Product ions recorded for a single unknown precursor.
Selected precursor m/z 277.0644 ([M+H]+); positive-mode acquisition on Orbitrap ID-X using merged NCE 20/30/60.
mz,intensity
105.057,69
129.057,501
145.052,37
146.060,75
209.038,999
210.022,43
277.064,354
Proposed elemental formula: C13H12N2O3S
What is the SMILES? C1(C(=O)NS(=O)(=O)c2cccc3ncccc23)CC1
